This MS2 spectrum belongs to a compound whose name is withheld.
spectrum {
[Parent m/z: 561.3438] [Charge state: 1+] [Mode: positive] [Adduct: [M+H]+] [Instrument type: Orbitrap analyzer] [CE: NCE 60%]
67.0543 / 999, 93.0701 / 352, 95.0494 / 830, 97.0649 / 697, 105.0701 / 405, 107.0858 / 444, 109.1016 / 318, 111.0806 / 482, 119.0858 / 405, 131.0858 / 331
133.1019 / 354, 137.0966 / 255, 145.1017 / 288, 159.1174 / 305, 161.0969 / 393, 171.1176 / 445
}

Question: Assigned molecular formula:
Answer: C32H48O8
Question: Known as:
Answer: CUCURBITACIN Q1
Question: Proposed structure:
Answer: CC(=O)OC(C)(C)C=CC(=O)C(C)(O)C1C(O)CC2(C)C3CC=C4C(CC(O)C(O)C4(C)C)C3(C)C(=O)CC12C
Question: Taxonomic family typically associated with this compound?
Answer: Elaeocarpaceae
